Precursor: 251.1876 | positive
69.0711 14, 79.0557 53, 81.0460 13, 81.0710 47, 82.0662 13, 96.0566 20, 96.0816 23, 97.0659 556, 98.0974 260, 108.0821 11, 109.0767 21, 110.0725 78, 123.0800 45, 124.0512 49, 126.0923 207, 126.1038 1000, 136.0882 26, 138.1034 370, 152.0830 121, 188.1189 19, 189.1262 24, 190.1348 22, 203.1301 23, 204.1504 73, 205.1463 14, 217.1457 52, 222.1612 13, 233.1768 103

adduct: [M+H]+
neutral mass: 250.1794
formula: C13H22N4O
smiles: CCc1cc(NC(=O)C2CNCC2(C)C)nn1C
instrument: Bruker timsTOF Pro 2
collision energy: 40 eV
ccs: 163.1
